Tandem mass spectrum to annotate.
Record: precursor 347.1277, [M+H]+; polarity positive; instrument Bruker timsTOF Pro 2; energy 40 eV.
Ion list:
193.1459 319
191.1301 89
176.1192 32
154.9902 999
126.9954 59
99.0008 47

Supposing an [M+H]+ ion, M works out to 347.1277 - 1.0073 = 346.1204 Da.
Against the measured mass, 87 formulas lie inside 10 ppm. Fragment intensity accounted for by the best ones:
C10H19ClN10S +0.2 ppm, 100%
C12H16F2N6O4 +0.9 ppm, 100%
C17H19ClN4O2 +2.2 ppm, 100%
Spectrum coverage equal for C17H19ClN4O2 and C10H19ClN10S. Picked C17H19ClN4O2, +2.2 ppm, RDBE 10.
Interpreting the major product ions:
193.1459 C10H17N4+, loss of C7H3ClO2
154.9902 C7H4ClO2+, loss of C10H16N4
126.9954 C6H4ClO+, loss of C11H16N4O
99.0008 C5H4Cl+, loss of C12H16N4O2
Structural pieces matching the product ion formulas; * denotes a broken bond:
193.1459 *N1CCC(c2n[nH]c(C3CC3)n2)CC1
154.9902 *C(=O)c1ccc(O)c(Cl)c1
126.9954 *c1ccc(O)c(Cl)c1
Solution: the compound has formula C17H19ClN4O2 and SMILES O=C(c1ccc(O)c(Cl)c1)N1CCC(c2n[nH]c(C3CC3)n2)CC1.
